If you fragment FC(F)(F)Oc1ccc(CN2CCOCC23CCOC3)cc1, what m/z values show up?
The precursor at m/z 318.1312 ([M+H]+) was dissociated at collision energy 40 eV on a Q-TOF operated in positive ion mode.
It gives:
LARGE [> 30 %]: 175.0372 [C8H6F3O+] | MEDIUM [5–30 %]: 109.0454
CCS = 169.1
